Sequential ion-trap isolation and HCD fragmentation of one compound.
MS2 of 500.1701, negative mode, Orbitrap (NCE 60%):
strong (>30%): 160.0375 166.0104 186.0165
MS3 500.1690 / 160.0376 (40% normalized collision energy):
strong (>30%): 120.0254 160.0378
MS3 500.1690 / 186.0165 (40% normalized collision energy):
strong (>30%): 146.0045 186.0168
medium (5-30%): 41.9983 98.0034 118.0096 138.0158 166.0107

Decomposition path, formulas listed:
C28H21F3N5O-, minus C21H16N4O gives C7H5F3N-
Question: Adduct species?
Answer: [M-H]-
Question: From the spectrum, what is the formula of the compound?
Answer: C28H22F3N5O
Question: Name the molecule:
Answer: FGFR1/DDR2 inhibitor 1
Question: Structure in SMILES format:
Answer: Cc1ccc(C(=O)Nc2cccc(C(F)(F)F)c2)cc1-c1ccc2c(-c3cnn(C4CC4)c3)n[nH]c2c1
